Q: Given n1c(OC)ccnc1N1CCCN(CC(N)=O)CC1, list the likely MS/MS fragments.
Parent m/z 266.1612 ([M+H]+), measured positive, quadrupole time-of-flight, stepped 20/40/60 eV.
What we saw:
masses = [81.045, 82.029, 109.040, 113.072, 115.087, 138.067, 152.083, 154.098, 164.082, 166.098, 176.082, 178.099, 192.114, 221.141, 266.162];
heights = [2, 4, 34, 4, 18, 52, 10, 8, 5, 100, 2, 28, 3, 17, 94];
label = ["C4H5N2+", "C4H4NO+", "C5H5N2O+", "C5H9N2O+", "C5H11N2O+", "C6H8N3O+", "C7H10N3O+", "C7H12N3O+", "C8H10N3O+", "C8H12N3O+", "C9H10N3O+", "C9H12N3O+", "C10H14N3O+", "C11H17N4O+", "C12H20N5O2+"]
